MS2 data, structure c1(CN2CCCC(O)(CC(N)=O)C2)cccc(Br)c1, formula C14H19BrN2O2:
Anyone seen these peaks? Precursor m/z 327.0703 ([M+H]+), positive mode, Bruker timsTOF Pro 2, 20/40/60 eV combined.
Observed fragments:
short [up to 5%]: [140.095 [C7H12N2O+] 197.992 [C8H9BrN+] 268.042]
medium [5 to 30%]: [89.039 [C7H5+] 96.081 [C6H10N+] 264.038 [C13H15BrN+]]
tall [over 30%]: [90.046 [C7H6+] 168.965 [C7H6Br+] 309.060 [C14H18BrN2O+] 327.071 [C14H20BrN2O2+]]
Collision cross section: 166.2
